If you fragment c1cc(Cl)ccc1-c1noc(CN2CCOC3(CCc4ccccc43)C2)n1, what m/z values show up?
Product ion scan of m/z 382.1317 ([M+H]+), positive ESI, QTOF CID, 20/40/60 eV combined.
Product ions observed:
m/z (Th)	Relative	Ion
117.0709	0.04	C9H9+
127.0552	0.06	C10H7+
128.0629	0.17	C10H8+
129.0709	0.49	C10H9+
131.0865	0.05	C10H11+
156.0819	0.05	C11H10N+
157.0897	0.04	C11H11N+
158.0975	0.15	C11H12N+
172.0881	0.02
189.1159	0.19
202.1239	1.00	C13H16NO+
236.0595	0.04	C11H11ClN3O+
382.1327	0.19	C21H21ClN3O2+
CCS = 195.9
